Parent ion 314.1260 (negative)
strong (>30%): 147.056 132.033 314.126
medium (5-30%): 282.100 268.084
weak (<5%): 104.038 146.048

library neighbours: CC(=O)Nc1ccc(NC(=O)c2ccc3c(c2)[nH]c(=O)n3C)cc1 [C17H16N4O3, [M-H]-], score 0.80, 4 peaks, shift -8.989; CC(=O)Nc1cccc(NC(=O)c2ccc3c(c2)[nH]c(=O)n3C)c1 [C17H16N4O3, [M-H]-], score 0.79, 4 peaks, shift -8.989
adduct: [M-H]-
candidate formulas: C15H17N5O3 (+0.4 ppm), C11H22FNO8 (+1.1 ppm), C9H23Cl2N7O (-2.7 ppm), C10H26ClN5S2 (+4.6 ppm), C12H24ClF2N3S (-4.7 ppm); 19 CHNOPSFCl formulas within 5 ppm
formula: C15H17N5O3
groups: amide; methoxy; benzene ring; imidazole; pyrazole
smiles: COCCn1ccc(NC(=O)c2ccc3c(c2)[nH]c(=O)n3C)n1
instrument: Orbitrap ID-X, MSn scans merged into one pseudo-MS2
collision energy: merged NCE 20/40/45/60
